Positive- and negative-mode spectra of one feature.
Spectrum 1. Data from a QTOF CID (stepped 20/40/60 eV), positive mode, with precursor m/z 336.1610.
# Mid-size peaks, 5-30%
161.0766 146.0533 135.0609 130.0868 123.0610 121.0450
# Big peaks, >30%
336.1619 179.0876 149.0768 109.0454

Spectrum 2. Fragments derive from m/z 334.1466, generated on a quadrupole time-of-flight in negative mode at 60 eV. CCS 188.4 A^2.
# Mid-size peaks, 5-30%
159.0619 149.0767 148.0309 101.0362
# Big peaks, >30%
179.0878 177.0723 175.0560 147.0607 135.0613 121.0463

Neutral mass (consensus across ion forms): 335.1537 from 336.1610 as [M+H]+, 335.1539 from 334.1466 as [M-H]-
1. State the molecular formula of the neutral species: C18H22FNO4
2. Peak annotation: from the [M+H]+ precursor, 179.0876 C11H12FO+; 161.0766 C11H10F+; 149.0768 C10H10F+; 135.0609 C9H8F+; 109.0454 C7H6F+
3. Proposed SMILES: CC1(C(=O)O)CCN(C(=O)C2(c3cccc(F)c3)CCOCC2)C1
